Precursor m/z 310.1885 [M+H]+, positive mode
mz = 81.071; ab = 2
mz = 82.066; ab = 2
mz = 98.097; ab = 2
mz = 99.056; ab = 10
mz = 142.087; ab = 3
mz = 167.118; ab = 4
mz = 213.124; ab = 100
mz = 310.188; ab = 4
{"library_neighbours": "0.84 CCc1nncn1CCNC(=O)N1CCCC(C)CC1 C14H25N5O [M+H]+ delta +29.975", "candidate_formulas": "C14H23N5O3 (+3.7 ppm), C12H25F2N5S (+4.4 ppm), C9H24ClN9O (+6.4 ppm), C13H27NO7 (+8.0 ppm); 14 CHNOPSFCl formulas within 10 ppm", "formula": "C14H23N5O3", "fragments": "213.124 C10H17N2O3+; 167.118 C9H15N2O+; 99.056 C4H7N2O+", "smiles": "CCc1nncn1CCNC(=O)N1CCC(C)(C(=O)O)CC1", "name": "1-{[2-(3-ethyl-4H-1,2,4-triazol-4-yl)ethyl]carbamoyl}-4-methylpiperidine-4-carboxylic acid", "instrument": "Bruker timsTOF Pro 2", "collision_energy": "stepped 20/40/60 eV", "ccs": "167.2"}
